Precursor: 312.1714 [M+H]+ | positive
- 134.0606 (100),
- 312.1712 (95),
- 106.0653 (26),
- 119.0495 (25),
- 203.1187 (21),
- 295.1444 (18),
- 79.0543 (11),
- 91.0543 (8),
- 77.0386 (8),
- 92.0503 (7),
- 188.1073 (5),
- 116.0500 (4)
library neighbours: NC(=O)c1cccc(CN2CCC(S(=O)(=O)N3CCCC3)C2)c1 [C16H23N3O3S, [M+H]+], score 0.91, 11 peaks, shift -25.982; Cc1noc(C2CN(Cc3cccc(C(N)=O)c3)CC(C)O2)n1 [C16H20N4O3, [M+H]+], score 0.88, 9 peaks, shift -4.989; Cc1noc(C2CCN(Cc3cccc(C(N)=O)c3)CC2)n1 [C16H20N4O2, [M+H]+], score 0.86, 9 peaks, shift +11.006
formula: C18H21N3O2
precursor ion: C18H22N3O2+
diagnostic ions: 91.0543 = benzyl/tropylium, 77.0386 = phenyl
smiles: c1cnccc1C1OCCCC1NCc1cccc(C(N)=O)c1
instrument: Bruker timsTOF Pro 2
collision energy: 20/40/60 eV combined
ccs: 165.3
